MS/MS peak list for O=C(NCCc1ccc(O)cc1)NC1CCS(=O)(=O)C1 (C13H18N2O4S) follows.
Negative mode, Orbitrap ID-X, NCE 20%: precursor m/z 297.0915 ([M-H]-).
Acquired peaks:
59.0246;7 (CH3N2O-)
63.9619;4 (O2S-)
78.9854;39 (CH3O2S-)
117.0011;10 (C4H5O2S-)
119.0497;9 (C8H7O-)
136.0761;8 (C8H10NO-)
179.0819;100 (C9H11N2O2-)
297.0906;6 (C13H17N2O4S-)
